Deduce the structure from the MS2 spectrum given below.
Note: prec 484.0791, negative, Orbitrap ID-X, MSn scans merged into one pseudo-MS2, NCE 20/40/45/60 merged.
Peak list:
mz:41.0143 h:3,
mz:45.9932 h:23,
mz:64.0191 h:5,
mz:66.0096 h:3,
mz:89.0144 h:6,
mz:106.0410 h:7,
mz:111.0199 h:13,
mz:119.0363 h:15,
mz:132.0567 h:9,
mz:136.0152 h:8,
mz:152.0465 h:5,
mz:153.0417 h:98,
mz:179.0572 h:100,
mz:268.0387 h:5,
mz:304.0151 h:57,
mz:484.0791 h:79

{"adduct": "[M-H]-", "formula": "C20H17Cl2N9O2", "class": "Organoheterocyclic compounds > Diazines > Pyrimidines and pyrimidine derivatives", "smiles": "c1(Cl)ccc(-c2nc(NCCNc3ccc([N+](=O)[O-])c(N)n3)ncc2-n2ccnc2)c(Cl)c1"}
